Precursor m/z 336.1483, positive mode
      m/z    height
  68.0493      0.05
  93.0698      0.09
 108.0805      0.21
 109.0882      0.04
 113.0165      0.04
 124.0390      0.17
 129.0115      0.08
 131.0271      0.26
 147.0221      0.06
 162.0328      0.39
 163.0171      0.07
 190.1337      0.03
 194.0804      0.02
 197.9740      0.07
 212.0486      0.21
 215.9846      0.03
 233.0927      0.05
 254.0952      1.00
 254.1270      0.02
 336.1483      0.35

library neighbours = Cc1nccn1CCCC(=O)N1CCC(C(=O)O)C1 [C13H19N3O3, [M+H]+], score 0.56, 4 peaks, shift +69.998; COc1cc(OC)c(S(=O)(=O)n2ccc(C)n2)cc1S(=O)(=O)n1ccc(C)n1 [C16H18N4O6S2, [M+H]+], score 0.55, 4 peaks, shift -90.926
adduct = [M+H]+
formula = C15H21N5O2S
fragments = 254.0952 C11H16N3O2S+, 212.0486 C8H10N3O2S+, 162.0328 C4H8N3O2S+, 108.0805 C7H10N+, 93.0698 C7H9+
smiles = Cc1cnn(C2CC3CCC(C2)N3S(=O)(=O)c2cn(C)cn2)c1
instrument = Orbitrap ID-X
collision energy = NCE 30
